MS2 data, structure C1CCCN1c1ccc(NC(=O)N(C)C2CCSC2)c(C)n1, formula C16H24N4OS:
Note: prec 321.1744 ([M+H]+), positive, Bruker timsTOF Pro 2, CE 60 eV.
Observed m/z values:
78.0337: 5% C5H4N+, 105.0452: 16% C6H5N2+, 133.0403: 30% C7H5N2O+, 135.0554: 5% C7H7N2O+, 150.0668: 7% C7H8N3O+, 162.0668: 100% C8H8N3O+, 174.0670: 10% C9H8N3O+, 176.0826: 4% C9H10N3O+, 187.0742: 4% C10H9N3O+, 200.0820: 4% C11H10N3O+, 202.0983: 54% C11H12N3O+, 204.1139: 36% C11H14N3O+
